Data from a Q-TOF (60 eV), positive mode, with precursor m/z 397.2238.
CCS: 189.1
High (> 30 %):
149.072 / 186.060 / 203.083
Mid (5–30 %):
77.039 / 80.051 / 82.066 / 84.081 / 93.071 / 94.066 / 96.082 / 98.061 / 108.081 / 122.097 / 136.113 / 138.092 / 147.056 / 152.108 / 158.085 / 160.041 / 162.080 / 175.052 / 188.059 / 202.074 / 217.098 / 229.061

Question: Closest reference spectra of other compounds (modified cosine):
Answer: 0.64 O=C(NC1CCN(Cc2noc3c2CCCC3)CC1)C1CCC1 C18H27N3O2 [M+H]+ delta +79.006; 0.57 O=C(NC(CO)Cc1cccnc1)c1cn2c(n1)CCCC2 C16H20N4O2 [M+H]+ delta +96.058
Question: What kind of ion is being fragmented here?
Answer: [M+H]+
Question: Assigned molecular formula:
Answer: C22H28N4O3
Question: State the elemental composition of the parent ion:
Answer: C22H29N4O3+
Question: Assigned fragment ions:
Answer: 203.083 C11H11N2O2+; 149.072 C8H9N2O+; 122.097 C8H12N+; 108.081 C7H10N+; 84.081 C5H10N+
Question: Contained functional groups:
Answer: amide; methoxy; tertiary amine; benzene ring; piperidine
Question: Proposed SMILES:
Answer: COc1ccc(-c2noc(CCCC(=O)N3CCC(N4CC=CC4)CC3)n2)cc1
